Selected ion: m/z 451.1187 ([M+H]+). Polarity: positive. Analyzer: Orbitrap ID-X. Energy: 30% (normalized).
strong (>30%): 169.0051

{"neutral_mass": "450.1113", "formula": "C22H24Cl2N2O4", "fragments": "169.0051 C8H6ClO2+", "smiles": "COc1ccc(Cl)cc1C(=O)N1CC(C)N(C(=O)c2cc(Cl)ccc2OC)CC1C"}
